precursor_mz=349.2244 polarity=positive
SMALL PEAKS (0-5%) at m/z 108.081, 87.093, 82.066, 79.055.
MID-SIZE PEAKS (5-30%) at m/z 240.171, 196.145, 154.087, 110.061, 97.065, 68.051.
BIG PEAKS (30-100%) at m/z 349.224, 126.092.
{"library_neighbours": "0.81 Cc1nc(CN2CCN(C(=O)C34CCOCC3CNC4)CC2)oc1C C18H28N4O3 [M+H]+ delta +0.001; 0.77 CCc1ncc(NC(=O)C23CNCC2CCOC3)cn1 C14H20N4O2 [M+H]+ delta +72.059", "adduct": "[M+H]+", "candidate_formulas": "C18H28N4O3 (+2.8 ppm), C18H28F4N2 (-5.0 ppm), C15H32N4O3S (-6.9 ppm), C18H31ClF2N2 (+7.9 ppm), C15H30ClFN6 (-9.6 ppm); 21 CHNOPSFCl formulas within 10 ppm", "formula": "C18H28N4O3", "fragments": "240.171 C12H22N3O2+; 196.145 C10H18N3O+; 154.087 C8H12NO2+; 126.092 C7H12NO+; 110.061 C6H8NO+; 97.065 C6H9O+; 87.093 C4H11N2+; 68.051 C4H6N+", "smiles": "o1nc(C)c(CN2CCN(C(=O)C34CCOCC3CNC4)CC2)c1C", "instrument": "Bruker timsTOF Pro 2", "collision_energy": "stepped 20/40/60 eV", "ccs": "183.0"}
